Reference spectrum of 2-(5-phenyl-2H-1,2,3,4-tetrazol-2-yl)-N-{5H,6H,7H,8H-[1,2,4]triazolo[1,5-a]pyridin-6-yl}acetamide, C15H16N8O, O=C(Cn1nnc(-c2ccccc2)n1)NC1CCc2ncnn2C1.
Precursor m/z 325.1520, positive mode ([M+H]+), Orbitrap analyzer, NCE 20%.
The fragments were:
122.0711:100 149.0821:9 163.0978:9 165.0770:10 167.0927:2 176.0932:5 194.1037:6 297.1463:43
